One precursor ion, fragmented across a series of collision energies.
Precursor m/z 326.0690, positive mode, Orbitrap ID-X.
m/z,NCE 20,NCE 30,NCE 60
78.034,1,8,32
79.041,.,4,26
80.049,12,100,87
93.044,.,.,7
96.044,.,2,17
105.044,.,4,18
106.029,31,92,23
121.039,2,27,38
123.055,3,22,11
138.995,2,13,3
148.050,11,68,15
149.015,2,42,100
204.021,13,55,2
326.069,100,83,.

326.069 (C17H13ClN3O2+) dominates at low energy and 149.015 (C9H6Cl+) at high energy.
{"adduct": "[M+H]+", "fragments": "204.021 C11H7ClNO+, 149.015 C9H6Cl+, 148.050 C7H6N3O+, 123.055 C6H7N2O+, 121.039 C6H5N2O+, 106.029 C6H4NO+, 105.044 C6H5N2+, 96.044 C5H6NO+", "formula": "C17H12ClN3O2", "smiles": "O=C(NN=Cc1ccc(-c2ccc(Cl)cc2)o1)c1cccnc1", "name": "N'-{(E)-[5-(4-chlorophenyl)furan-2-yl]methylidene}pyridine-3-carbohydrazide"}
